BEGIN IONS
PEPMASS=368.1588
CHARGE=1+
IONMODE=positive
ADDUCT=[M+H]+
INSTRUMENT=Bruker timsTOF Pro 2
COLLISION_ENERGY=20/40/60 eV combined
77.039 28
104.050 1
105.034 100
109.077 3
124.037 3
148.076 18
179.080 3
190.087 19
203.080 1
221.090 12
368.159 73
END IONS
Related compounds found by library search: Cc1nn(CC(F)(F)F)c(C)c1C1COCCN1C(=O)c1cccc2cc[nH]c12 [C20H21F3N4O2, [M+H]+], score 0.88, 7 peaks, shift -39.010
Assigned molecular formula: C18H20F3N3O2
Molecular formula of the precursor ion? C18H21F3N3O2+
Assign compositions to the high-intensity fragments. 221.090 C9H12F3N2O+, 190.087 C11H12NO2+, 148.076 C9H10NO+
Chemical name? 4-benzoyl-3-[3,5-dimethyl-1-(2,2,2-trifluoroethyl)-1H-pyrazol-4-yl]morpholine
What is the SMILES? Cc1nn(CC(F)(F)F)c(C)c1C1COCCN1C(=O)c1ccccc1
